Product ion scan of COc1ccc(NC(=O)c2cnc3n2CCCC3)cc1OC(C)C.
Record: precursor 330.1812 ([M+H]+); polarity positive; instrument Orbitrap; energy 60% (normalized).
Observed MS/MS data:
peak_mz = [149.0710,122.0838,123.0916,138.0550,286.1191,82.0650,81.0447,245.1163]
abundance = [100,89,42,27,26,14,13,12]
label = ["C8H9N2O+","C7H10N2+","C7H11N2+","C7H8NO2+","C15H16N3O3+","","C4H5N2+",""]
